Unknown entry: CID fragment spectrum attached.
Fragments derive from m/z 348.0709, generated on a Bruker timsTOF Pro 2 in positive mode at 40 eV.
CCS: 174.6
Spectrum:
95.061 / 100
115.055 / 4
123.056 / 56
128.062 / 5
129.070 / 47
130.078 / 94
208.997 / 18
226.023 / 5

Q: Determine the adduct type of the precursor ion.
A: [M+H]+
Q: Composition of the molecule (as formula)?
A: C16H18BrN3O
Q: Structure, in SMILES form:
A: c1c(CC(=O)N2CCCC2c2cccc(Br)c2)n[nH]c1C
